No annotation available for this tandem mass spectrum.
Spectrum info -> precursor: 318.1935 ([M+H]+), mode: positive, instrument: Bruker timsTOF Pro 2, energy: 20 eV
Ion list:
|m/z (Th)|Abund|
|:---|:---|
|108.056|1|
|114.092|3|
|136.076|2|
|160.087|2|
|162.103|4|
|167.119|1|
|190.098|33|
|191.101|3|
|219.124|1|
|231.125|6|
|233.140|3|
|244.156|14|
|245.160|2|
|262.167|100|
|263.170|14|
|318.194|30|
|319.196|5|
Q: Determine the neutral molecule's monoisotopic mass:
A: 317.1852
Q: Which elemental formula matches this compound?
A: C16H23N5O2
Q: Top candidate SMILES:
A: CCC(=O)N1CCN(C(=O)C2CCN(c3cnccn3)CC2)C1
